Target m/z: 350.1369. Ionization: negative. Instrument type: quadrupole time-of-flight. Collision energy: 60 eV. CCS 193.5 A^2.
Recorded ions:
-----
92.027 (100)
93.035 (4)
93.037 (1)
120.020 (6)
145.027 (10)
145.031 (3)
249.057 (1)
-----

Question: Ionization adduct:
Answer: [M-H]-
Question: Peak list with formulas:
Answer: 145.031 C9H5O2-, 145.027 C7H4F3-
Question: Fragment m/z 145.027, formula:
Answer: C7H4F3-
Question: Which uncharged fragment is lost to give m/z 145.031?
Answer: C10H14F3N
Question: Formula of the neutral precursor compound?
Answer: C19H20F3NO2
Question: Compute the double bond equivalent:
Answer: 9
Question: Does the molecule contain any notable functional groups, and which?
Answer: amide; benzene ring; trifluoromethyl
Question: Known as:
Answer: 4-[(propan-2-yloxy)methyl]-N-{[3-(trifluoromethyl)phenyl]methyl}benzamide
Question: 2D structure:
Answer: c1(CNC(=O)c2ccc(COC(C)C)cc2)cccc(C(F)(F)F)c1
